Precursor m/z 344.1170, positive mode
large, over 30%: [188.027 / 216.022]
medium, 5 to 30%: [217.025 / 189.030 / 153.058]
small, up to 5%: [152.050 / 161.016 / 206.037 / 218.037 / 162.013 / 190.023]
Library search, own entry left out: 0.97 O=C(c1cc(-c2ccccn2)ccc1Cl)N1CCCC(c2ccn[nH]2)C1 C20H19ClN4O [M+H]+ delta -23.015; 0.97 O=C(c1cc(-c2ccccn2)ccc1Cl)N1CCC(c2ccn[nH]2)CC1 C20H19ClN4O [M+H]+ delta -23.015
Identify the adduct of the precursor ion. [M+H]+
Formulas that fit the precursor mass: C8H18F5N5O2S (-1.2 ppm), C15H21NO6S (+2.2 ppm), C18H18ClN3O2 (+2.8 ppm), C9H22N5O5PS (+5.2 ppm), C19H21NOS2 (+9.5 ppm); 68 CHNOPSFCl formulas within 10 ppm
Molecular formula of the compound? C18H18ClN3O2
Best-matching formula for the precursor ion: C18H19ClN3O2+
Sum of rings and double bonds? 11
Canonical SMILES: CNC(=O)C1CCCN1C(=O)c1cncc(-c2ccc(Cl)cc2)c1
Which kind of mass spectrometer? Bruker timsTOF Pro 2
Which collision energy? 40 eV
Collision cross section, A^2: 188.0
